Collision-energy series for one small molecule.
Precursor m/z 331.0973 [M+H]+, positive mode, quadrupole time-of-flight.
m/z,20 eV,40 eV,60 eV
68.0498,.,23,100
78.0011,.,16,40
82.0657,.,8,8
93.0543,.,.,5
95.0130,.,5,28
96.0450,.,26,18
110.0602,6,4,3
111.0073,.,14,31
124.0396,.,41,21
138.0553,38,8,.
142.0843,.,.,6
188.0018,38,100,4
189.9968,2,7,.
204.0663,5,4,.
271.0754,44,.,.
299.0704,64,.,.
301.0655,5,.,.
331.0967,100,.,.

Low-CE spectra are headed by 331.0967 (C13H19N2O6S+); high-CE spectra are headed by 68.0498 (C4H6N+).
Which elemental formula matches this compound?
C13H18N2O6S
Deduced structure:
CNS(=O)(=O)c1ccc(C(=O)N2CC(C)C(C(=O)OC)C2)o1
